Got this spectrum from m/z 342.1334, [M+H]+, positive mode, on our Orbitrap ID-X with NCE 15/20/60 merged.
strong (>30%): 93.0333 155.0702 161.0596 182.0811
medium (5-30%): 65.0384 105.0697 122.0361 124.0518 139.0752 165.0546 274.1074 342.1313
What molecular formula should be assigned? C19H19NO5
What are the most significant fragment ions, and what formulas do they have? 182.0811 C9H12NO3+, 165.0546 C9H9O3+, 161.0596 C10H9O2+, 139.0752 C8H11O2+, 93.0333 C6H5O+
Proposed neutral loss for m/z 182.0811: C10H8O2
What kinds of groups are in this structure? amide, methoxy, benzene ring, furan
SMILES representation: c1(C(CNC(=O)c2cc(OC)cc(OC)c2)c2ccco2)ccco1
Common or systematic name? N-[2,2-bis(furan-2-yl)ethyl]-3,5-dimethoxybenzamide
